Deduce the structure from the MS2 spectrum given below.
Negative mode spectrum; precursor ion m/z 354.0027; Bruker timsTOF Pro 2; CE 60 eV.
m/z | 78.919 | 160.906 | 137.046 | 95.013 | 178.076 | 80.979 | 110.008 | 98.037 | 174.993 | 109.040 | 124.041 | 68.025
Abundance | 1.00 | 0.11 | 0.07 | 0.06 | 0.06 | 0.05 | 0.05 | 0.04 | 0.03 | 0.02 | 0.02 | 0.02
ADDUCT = [M-H]-
FORMULA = C12H14BrN5OS
SMILES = O=C(c1c[nH]nn1)N1CCN(Cc2ccc(Br)s2)CC1
